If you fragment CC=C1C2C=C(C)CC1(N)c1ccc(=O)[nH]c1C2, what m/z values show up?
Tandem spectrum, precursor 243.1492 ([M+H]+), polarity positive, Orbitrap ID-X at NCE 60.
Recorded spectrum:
211.0990/24
210.0911/56
198.0911/15
197.0833/51
196.0753/100
193.0884/16
184.0754/23
183.0677/18
182.0598/32
180.0805/17
169.0883/25
168.0805/25
166.0646/14
154.0648/30
106.0649/20
79.0540/20
